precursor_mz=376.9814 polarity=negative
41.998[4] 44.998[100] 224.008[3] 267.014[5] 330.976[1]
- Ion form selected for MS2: [M+HCOO]-
- Calc. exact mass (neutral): 331.9830
- Predicted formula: C11H13BrN2O3S
- Interpreted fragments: 267.014 C11H12BrN2O-; 41.998 CNO-
- What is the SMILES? NC(=O)CN1C(c2ccc(Br)cc2)CCS1(=O)=O
- Instrument: Orbitrap ID-X
- Energy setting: NCE 20%
